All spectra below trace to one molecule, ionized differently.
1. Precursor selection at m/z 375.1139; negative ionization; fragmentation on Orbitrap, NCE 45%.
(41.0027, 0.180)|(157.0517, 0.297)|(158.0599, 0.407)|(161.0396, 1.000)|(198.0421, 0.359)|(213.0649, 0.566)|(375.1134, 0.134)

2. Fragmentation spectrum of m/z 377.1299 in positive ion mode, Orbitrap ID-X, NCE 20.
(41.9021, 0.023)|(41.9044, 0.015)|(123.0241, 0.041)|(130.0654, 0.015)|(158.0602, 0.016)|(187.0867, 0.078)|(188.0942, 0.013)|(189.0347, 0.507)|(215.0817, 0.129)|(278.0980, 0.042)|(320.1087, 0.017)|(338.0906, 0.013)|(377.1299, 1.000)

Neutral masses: 376.1212 from 375.1139 as [M-H]-, 376.1226 from 377.1299 as [M+H]+.
{"formula": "C22H17FN2O3", "fragments": "from the [M-H]- precursor, 213.0649 C12H9N2O2-, 198.0421 C11H6N2O2-, 158.0599 C10H8NO-, 41.0027 C2HO-", "smiles": "CN(Cc1cc(=O)[nH]c2ccccc12)C(=O)c1ccc(-c2ccc(F)cc2)o1"}
